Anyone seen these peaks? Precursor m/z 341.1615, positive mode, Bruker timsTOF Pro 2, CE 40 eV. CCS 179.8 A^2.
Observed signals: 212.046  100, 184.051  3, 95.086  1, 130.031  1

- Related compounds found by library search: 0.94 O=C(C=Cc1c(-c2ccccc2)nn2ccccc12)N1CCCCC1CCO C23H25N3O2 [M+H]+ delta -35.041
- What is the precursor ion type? [M+H]+
- Deduce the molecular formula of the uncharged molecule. C18H20N4O3
- Fragment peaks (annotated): 212.046 C11H6N3O2+
- Proposed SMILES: CC(CC1(O)CCC1)NC(=O)c1c[nH]n2c1nc(=O)c1ccccc12
